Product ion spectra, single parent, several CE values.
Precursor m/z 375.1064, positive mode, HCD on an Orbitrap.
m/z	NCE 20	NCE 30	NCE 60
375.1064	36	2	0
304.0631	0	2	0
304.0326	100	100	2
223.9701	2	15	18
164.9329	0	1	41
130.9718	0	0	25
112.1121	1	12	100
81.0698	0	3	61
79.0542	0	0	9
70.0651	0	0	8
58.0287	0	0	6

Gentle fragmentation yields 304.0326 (C13H16Cl2NOS+) as the main ion, while stronger fragmentation makes 112.1121 (C7H14N+) the main ion.
ADDUCT	[M+H]+
FRAGMENTS	304.0326 C13H16Cl2NOS+; 223.9701 C7H8Cl2NOS+; 164.9329 C5H3Cl2S+; 130.9718 C5H4ClS+; 112.1121 C7H14N+; 81.0698 C6H9+
FORMULA	C17H24Cl2N2OS
SMILES	CN(C(=O)Cc1cc(Cl)sc1Cl)C1CCCCC1N1CCCC1
